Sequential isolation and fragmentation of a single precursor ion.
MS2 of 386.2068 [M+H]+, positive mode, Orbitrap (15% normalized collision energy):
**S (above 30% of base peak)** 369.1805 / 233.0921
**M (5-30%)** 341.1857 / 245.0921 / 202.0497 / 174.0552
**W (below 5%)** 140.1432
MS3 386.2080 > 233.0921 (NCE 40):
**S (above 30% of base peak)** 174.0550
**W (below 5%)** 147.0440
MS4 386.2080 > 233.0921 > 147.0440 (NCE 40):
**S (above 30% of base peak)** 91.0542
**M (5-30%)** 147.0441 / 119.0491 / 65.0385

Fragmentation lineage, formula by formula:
C21H28N3O4+ -(C9H15NO)-> C12H13N2O3+ -(C3H6N2O)-> C9H7O2+
1. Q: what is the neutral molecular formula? C21H27N3O4
2. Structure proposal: Cc1ccc2c(c1)C(=O)N(CC(=O)N(CCC1CCCCC1)CC(N)=O)C2=O
